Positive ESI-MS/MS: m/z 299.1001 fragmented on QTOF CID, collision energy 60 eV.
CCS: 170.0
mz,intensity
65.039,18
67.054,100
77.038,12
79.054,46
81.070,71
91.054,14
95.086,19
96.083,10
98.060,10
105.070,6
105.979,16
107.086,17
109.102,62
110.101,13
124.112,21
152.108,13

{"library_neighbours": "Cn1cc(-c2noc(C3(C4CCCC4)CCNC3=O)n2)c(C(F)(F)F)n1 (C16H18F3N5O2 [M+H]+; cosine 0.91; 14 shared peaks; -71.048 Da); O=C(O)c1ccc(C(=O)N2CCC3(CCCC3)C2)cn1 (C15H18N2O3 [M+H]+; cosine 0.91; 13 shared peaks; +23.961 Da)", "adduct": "[M+H]+", "candidate_formulas": "C19H16ClF (+1.2 ppm), C12H18N4OS2 (+2.1 ppm), C6H14F4N4O5 (+9.4 ppm), C8H16ClFN6O3 (-9.5 ppm); 47 CHNOPSFCl formulas within 10 ppm", "formula": "C12H18N4OS2", "groups": "urea; thioether; pyrrolidine", "smiles": "CSc1nsc(NC(=O)N2CCC3CCCCC32)n1", "name": "N-[3-(methylsulfanyl)-1,2,4-thiadiazol-5-yl]-octahydro-1H-indole-1-carboxamide"}
